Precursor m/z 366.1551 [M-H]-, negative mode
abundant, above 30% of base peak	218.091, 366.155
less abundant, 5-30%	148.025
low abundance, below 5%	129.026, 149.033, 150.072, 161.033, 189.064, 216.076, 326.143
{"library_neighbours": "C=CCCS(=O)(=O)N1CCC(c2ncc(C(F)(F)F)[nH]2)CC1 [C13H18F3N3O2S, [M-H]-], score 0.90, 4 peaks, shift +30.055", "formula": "C17H20F3N5O", "groups": "amide; piperidine; pyrazole; trifluoromethyl", "smiles": "O=C(C1CCc2[nH]ncc2C1)N1CCCC(c2cc(C(F)(F)F)[nH]n2)C1", "name": "5-{3-[5-(trifluoromethyl)-1H-pyrazol-3-yl]piperidine-1-carbonyl}-4,5,6,7-tetrahydro-1H-indazole", "instrument": "Bruker timsTOF Pro 2", "collision_energy": "stepped 20/40/60 eV", "ccs": "205.8"}
